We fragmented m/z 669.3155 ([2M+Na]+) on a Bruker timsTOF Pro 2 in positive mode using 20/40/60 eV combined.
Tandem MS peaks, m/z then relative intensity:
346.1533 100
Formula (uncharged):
C19H21N3O2
Major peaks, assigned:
346.1533 C19H21N3NaO2+
